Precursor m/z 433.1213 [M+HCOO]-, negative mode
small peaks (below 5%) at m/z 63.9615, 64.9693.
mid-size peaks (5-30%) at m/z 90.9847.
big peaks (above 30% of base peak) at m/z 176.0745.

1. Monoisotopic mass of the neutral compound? 388.1224
2. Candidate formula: C17H25ClN2O4S
3. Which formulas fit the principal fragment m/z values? 176.0745 C7H14NO2S-, 90.9847 C2H3O2S-, 63.9615 O2S-
4. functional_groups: sulfone; methoxy; urea; benzene ring; aryl chloride
5. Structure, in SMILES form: O(C)C(CNC(=O)N1CCC(C)(C)S(=O)(=O)CC1)c1ccc(Cl)cc1
6. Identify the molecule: N-[2-(4-chlorophenyl)-2-methoxyethyl]-7,7-dimethyl-1,1-dioxo-1lambda6,4-thiazepane-4-carboxamide
7. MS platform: Bruker timsTOF Pro 2
8. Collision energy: 40 eV
9. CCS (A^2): 206.7
